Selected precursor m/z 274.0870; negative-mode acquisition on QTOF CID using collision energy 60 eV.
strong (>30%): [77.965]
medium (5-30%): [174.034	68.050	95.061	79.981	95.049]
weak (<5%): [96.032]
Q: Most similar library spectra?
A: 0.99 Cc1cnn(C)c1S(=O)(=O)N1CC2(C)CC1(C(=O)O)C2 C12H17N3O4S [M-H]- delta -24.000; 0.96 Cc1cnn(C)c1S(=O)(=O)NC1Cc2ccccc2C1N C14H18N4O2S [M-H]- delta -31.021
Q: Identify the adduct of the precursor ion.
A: [M-H]-
Q: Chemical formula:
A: C10H17N3O4S
Q: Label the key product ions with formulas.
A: 174.034 C5H8N3O2S-; 95.061 C5H7N2-; 79.981 H2NO2S-; 77.965 NO2S-; 68.050 C4H6N-
Q: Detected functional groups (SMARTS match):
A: carboxylic acid; sulfonamide; pyrazole
Q: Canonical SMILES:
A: Cc1cnn(C)c1S(=O)(=O)NC(C(=O)O)C(C)C
